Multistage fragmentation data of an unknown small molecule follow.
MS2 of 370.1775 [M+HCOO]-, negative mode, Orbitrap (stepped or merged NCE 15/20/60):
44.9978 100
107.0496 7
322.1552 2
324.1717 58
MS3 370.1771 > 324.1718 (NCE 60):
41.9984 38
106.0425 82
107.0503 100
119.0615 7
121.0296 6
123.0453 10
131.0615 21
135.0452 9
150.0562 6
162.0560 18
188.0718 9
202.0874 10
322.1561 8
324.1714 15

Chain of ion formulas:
C20H24N3O4- -(CH2O2)-> C19H22N3O2-
Question: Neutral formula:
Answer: C19H23N3O2
Question: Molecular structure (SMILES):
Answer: Cc1ccc(O)cc1C(=O)N1CCCC2c3ncn(C)c3CCC21
